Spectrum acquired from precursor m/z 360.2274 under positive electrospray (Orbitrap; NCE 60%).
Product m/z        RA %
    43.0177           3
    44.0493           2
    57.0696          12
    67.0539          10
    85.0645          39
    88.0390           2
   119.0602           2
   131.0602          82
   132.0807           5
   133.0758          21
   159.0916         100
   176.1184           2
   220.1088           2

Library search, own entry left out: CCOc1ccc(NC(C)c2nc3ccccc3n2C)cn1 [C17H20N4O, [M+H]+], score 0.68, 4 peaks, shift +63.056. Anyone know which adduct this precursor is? [M+H]+. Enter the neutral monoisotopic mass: 359.2209. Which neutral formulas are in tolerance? C10H27F2N9O3 (-1.0 ppm), C18H31F2N3S (-1.5 ppm), C20H29N3O3 (-2.1 ppm), C13H29N9OS (-4.0 ppm), C15H32F3N3OS (-4.7 ppm); 15 CHNOPSFCl formulas within 5 ppm. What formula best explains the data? C20H29N3O3. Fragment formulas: 159.0916 C10H11N2+, 133.0758 C8H9N2+, 131.0602 C8H7N2+, 85.0645 C5H9O+, 67.0539 C5H7+, 57.0696 C4H9+, 43.0177 C2H3O+. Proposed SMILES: CC(C)(C)OC(=O)NC(C)Cc1cccc2c1cnn2C1CCCCO1.
